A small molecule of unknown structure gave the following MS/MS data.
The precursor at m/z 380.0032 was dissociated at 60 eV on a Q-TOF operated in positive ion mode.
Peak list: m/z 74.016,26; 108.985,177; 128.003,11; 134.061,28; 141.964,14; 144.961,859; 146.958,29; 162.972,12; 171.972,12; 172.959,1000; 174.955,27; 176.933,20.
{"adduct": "[M+H]+", "formula": "C16H11Cl2N3O2S", "smiles": "COc1ccc(-c2nsc(NC(=O)c3cc(Cl)ccc3Cl)n2)cc1"}
